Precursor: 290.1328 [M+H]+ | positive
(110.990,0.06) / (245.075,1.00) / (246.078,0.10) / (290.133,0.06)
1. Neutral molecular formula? C15H19N3OS
2. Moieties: amide, tertiary amine, pyridine, thiophene
3. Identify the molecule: N-[2-(dimethylamino)ethyl]-N-[(pyridin-2-yl)methyl]thiophene-3-carboxamide
4. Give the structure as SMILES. CN(C)CCN(Cc1ccccn1)C(=O)c1ccsc1
5. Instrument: Bruker timsTOF Pro 2
6. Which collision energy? 20 eV
7. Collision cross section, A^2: 163.7
